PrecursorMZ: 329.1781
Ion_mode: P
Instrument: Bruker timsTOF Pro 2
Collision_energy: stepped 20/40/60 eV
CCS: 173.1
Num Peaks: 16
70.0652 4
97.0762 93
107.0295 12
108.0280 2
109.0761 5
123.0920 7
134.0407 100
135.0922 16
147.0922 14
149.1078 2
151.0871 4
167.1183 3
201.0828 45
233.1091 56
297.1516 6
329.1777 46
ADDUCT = [M+H]+
NEUTRAL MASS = 328.1699
PRECURSOR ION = C18H22FN4O+
FORMULA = C18H21FN4O
RDBE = 10
NAME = 4-{[(2S,4R)-2-(4,5-dimethyl-1H-imidazol-2-yl)-4-methoxypyrrolidin-1-yl]methyl}-2-fluorobenzonitrile
SMILES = COC1CC(c2nc(C)c(C)[nH]2)N(Cc2ccc(C#N)c(F)c2)C1
